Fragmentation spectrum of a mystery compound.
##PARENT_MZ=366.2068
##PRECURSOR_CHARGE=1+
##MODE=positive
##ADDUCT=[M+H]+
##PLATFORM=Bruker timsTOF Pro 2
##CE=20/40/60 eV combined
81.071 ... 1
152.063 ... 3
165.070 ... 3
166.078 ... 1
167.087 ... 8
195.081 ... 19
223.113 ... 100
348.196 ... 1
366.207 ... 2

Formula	C23H27NO3
Groups	amide, alcohol, benzene ring
Smiles	O=C(NCc1ccc(-c2ccc3c(c2)CCCO3)cc1)C1CCC(O)CC1
